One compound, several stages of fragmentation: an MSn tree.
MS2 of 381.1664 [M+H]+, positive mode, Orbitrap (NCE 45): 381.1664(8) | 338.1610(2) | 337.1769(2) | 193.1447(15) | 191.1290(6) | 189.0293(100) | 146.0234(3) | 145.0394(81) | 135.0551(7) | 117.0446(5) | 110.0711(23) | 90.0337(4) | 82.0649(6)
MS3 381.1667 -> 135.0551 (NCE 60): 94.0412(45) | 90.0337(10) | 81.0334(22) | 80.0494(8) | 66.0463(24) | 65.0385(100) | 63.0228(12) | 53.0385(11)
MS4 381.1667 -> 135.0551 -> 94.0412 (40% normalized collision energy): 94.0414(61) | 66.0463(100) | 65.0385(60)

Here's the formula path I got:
C19H21N6O3+ -(C12H14N4O2)-> C7H7N2O+ -(CHN2)-> C6H6O+
Chemical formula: C19H20N6O3. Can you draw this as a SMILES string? O=C(c1cccc(-c2noc(=O)[nH]2)c1)N1CCC(c2nnc3n2CCC3)CC1.
